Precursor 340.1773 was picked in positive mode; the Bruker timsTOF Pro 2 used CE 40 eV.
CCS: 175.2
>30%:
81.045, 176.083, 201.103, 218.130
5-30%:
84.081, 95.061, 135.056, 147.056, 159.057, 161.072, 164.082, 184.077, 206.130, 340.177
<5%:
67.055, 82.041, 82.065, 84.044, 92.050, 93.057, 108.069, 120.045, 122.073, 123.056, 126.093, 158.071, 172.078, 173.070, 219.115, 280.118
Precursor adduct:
[M+H]+
MONOISOTOPIC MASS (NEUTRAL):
339.1695
PRECURSOR_FORMULA:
C18H22N5O2+
Which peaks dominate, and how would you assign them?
218.130 C12H16N3O+, 201.103 C12H13N2O+, 176.083 C9H10N3O+, 135.056 C7H7N2O+, 81.045 C4H5N2+
m/z 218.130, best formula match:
C12H16N3O+
Identify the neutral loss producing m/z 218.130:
C6H6N2O
Chemical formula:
C18H21N5O2
Index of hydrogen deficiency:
11
Which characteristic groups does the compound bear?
amide; aniline nitrogen; benzene ring; pyrrolidine; pyrazole
Enter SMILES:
[nH]1cc(CCC(=O)NC2CC(C)N(c3nc4ccccc4o3)C2)cn1
